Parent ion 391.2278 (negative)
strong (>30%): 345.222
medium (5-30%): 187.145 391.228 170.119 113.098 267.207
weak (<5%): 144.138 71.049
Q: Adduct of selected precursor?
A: [M+HCOO]-
Q: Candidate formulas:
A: C15H28F2N6O (+1.0 ppm), C17H34N2O3S (+1.7 ppm), C17H31FN2O4 (+8.1 ppm); 17 CHNOPSFCl formulas within 10 ppm
Q: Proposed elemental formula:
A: C17H34N2O3S
Q: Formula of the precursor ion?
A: C18H35N2O5S-
Q: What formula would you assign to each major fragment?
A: 345.222 C17H33N2O3S-; 267.207 C15H27N2O2-; 187.145 C9H19N2O2-; 170.119 C9H16NO2-; 113.098 C7H13O-
Q: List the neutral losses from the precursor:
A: CH2O2 (formic acid from the adduct) to 345.222
Q: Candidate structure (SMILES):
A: CCS(=O)C1CCCCC1NC(=O)NCC(C)(C)C(O)C(C)C
Q: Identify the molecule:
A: 1-[2-(ethanesulfinyl)cyclohexyl]-3-(3-hydroxy-2,2,4-trimethylpentyl)urea
Q: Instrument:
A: Bruker timsTOF Pro 2
Q: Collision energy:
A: stepped 20/40/60 eV
Q: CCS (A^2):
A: 194.0
